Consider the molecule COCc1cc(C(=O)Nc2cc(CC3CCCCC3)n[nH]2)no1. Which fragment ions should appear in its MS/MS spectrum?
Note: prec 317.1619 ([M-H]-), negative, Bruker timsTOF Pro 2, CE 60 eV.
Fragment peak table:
97.0171 780
112.0409 999
121.0263 51
CCS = 196.4
